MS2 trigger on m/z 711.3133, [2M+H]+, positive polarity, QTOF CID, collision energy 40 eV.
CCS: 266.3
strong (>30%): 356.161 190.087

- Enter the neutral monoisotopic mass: 355.1532
- Determine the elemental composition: C19H21N3O4
- Assign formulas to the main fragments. 356.161 C19H22N3O4+, 190.087 C11H12NO2+
- Groups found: amide; lactam; methoxy; benzene ring
- Compound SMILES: COc1cccc(N2CC(NC(=O)c3noc4c3CCCC4)CC2=O)c1
